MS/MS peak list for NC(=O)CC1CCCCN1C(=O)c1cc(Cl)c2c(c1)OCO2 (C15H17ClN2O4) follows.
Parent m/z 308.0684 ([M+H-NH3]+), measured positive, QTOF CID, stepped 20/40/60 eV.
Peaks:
182.9848 [100][C8H4ClO3+] 266.0580 [33][C13H13ClNO3+] 154.9901 [25][C7H4ClO2+] 98.9998 [20][C5H4Cl+] 178.9902 [8][C9H4ClO2+] 308.0690 [7][C15H15ClNO4+] 122.9997 [5][C7H4Cl+] 72.9837 [3]
